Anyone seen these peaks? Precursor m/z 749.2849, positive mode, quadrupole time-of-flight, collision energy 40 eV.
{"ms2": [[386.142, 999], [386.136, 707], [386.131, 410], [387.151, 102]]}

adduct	[2M+Na]+
neutral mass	363.1495
formula	C20H18FN5O
